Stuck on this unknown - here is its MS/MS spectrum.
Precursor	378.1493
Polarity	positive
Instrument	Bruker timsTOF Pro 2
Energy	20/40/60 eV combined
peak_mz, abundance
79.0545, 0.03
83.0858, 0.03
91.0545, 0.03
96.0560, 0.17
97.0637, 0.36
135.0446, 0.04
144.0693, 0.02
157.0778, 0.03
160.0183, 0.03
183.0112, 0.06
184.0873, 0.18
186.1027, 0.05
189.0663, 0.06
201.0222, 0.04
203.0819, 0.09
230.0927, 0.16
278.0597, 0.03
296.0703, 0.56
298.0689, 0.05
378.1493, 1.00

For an [M+H]+ ion, the uncharged species has mass 378.1493 - 1.0073 = 377.1420 Da.
98 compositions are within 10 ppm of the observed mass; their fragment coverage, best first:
C18H23N3O4S +2.9 ppm, 99%
C17H21FN5O2P +0.9 ppm, 98%
C16H28NO5PS -1.5 ppm, 96%
C17H28ClNO4S -1.9 ppm, 96%
C16H17F2N7O2 +2.2 ppm, 96%
In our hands C18H23N3O4S and C17H21FN5O2P covered the product ions equally; we went with C18H23N3O4S (+2.9 ppm, RDBE 9).
Fragment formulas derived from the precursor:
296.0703 C12H14N3O4S+, loss of C6H10
201.0222 C8H9O4S+, loss of C10H15N3
183.0112 C8H7O3S+, loss of C10H17N3O
135.0446 C8H7O2+, loss of C10H17N3O2S
96.0560 C4H6N3+, loss of C14H18O4S
91.0545 C7H7+, loss of C11H17N3O4S; benzyl/tropylium
83.0858 C6H11+, loss of C12H13N3O4S
Substructure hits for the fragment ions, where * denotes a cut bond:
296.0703 *n1nc(NS(=O)(=O)c2ccc(CC(=O)O)cc2)cc1C
201.0222 *S(=O)(=O)c1ccc(CC(=O)O)cc1
183.0112 *C(=O)Cc1ccc(S(*)(=O)=O)cc1
135.0446 *c1ccc(CC(=O)O)cc1
Our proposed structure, Cc1cc(NS(=O)(=O)c2ccc(CC(=O)O)cc2)nn1C1CCCCC1, matches the formula C18H23N3O4S.
